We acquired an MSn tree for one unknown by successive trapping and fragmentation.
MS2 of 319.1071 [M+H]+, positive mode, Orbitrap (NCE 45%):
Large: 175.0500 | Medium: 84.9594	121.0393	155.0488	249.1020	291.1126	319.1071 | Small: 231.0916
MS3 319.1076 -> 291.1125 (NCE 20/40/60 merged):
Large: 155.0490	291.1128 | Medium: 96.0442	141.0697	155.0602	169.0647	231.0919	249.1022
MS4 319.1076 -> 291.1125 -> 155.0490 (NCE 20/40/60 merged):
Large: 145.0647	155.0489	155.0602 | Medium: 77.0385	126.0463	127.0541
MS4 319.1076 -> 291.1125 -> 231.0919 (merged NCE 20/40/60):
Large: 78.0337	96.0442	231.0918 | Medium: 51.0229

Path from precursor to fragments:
C19H15N2O3+ -(CO)-> C18H15N2O2+ -(C7H8N2O)-> C11H7O+
C19H15N2O3+ -(CO)-> C18H15N2O2+ -(C2H4O2)-> C16H11N2+
Question: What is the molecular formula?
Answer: C19H14N2O3
Question: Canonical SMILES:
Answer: O=C1CC2c3ccccc3C1C1C(=O)N(c3cccnc3)C(=O)C21
